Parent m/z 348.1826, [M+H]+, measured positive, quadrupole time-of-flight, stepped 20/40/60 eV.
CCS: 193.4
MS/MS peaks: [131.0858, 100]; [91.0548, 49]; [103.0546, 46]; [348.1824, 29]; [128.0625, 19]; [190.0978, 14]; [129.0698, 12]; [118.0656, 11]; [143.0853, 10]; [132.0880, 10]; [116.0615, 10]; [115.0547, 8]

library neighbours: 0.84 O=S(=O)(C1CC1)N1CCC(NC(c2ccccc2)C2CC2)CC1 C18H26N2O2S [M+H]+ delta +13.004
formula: C20H21N5O
precursor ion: C20H22N5O+
fragments: 131.0858 C10H11+, 129.0698 C10H9+, 128.0625 C10H8+, 103.0546 C8H7+, 91.0548 C7H7+
smiles: Cc1ccc(-c2nnn(CC(=O)NCC3(c4ccccc4)CC3)n2)cc1
name: 2-[5-(4-methylphenyl)-2H-1,2,3,4-tetrazol-2-yl]-N-[(1-phenylcyclopropyl)methyl]acetamide
